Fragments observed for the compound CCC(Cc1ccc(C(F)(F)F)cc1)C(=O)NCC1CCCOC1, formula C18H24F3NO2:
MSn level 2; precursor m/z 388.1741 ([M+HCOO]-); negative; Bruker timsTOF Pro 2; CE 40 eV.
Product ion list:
**big peaks (> 30 %)** 342.168,181.083
**mid-size peaks (5–30 %)** 199.074,342.181,227.070,198.029,145.027,161.077
**small peaks (≤ 5 %)** 159.044,343.159,322.161,165.021,179.068
Collision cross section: 189.5
